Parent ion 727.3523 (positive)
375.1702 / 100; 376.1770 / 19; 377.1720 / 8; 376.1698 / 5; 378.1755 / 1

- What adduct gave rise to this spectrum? [2M+Na]+
- Neutral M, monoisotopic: 352.1821
- So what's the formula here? C18H28N2O3S
- Ion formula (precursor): C36H56N4NaO6S2+
- Which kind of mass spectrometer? Bruker timsTOF Pro 2
- Energy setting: 20 eV
- Collision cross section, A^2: 264.3
